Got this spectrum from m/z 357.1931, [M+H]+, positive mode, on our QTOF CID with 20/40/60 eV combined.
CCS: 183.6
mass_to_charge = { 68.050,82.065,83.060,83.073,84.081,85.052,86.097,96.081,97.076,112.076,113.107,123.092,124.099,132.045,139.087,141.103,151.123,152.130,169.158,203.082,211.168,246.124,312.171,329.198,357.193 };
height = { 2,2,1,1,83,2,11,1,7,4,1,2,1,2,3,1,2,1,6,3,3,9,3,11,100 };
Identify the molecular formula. C19H24N4O3
Candidate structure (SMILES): N#Cc1ccccc1OCC(=O)N1CCN(C2CCCCNC2=O)CC1
